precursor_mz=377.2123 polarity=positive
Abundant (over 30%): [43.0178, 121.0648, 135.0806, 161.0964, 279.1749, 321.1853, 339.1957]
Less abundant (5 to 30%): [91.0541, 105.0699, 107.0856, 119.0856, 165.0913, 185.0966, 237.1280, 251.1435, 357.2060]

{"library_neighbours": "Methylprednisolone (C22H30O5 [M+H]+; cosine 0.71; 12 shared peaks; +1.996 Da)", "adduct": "[M+H]+", "neutral_mass": "376.2050", "candidate_formulas": "C22H29FO4 (+0.1 ppm), C17H32F4O2S (-2.4 ppm), C23H30F2S (+3.7 ppm), C15H26F2N6O3 (+4.2 ppm); 27 CHNOPSFCl formulas within 5 ppm", "formula": "C22H29FO4", "precursor_ion": "C22H30FO4+", "instrument": "Orbitrap ID-X", "collision_energy": "merged NCE 15/20/60"}
